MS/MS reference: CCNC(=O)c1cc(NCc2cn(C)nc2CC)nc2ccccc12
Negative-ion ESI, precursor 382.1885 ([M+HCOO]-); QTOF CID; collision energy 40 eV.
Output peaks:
# Tall (above 30% of base peak)
143.061 [C9H7N2-] 265.146 [C16H17N4-]
# Medium (5-30%)
336.181 [C19H22N5O-]
# Short (below 5%)
142.053 [C9H6N2-]
